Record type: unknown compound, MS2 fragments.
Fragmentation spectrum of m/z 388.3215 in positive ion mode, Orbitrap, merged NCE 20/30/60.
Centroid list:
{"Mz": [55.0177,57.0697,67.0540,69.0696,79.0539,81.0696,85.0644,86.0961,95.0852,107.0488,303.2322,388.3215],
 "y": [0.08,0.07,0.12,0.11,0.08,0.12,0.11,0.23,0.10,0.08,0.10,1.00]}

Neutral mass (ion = [M+H-H2O]+): 388.3215 + 17.0033 = 405.3248 Da.
7 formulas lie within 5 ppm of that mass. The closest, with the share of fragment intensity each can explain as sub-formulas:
C25H43NO3 +1.2 ppm, 100%
C22H44FNO4 -1.6 ppm, 87%
C19H44N5O2P +3.8 ppm, 85%
Fragment-based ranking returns C25H43NO3; error = +1.2 ppm, RDBE = 5.
Explained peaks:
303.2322 C20H31O2+, loss of piperidine (C5H11N)
95.0852 C7H11+, loss of C18H31NO2
86.0961 C5H12N+, loss of C20H30O2
85.0644 C5H9O+, loss of C20H33NO
81.0696 C6H9+, loss of C19H33NO2
69.0696 C5H9+, loss of C20H33NO2
67.0540 C5H7+, loss of C20H35NO2
The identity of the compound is CCCCCC=CC(CCCCCCCC=CC=CC(=O)N1CCCCC1)OO, formula C25H43NO3.
